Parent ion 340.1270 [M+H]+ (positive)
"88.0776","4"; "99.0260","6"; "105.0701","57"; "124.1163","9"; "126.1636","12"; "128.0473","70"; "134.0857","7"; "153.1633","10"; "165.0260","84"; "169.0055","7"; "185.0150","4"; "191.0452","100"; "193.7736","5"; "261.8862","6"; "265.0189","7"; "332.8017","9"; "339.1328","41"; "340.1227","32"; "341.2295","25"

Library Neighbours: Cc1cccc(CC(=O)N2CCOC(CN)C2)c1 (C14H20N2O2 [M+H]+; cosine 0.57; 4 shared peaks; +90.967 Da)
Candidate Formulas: C16H16F3N3O2 (+0.8 ppm), C14H27ClNO2PS (+2.5 ppm), C13H17F4N3O3 (-2.6 ppm), C8H17F4N5O5 (+9.3 ppm); 65 CHNOPSFCl formulas within 10 ppm
Formula: C16H16F3N3O2
Precursor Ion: C16H17F3N3O2+
Fragments: 105.0701 C8H9+; 88.0776 C4H10NO+
Rdbe: 9
Groups: amide; benzene ring; pyrazole; aryl fluoride
Smiles: O=C(NC1CCCOc2c(F)cccc21)c1ccn(CC(F)F)n1
Instrument: Bruker timsTOF Pro 2
Collision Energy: stepped 20/40/60 eV
Ccs: 192.9
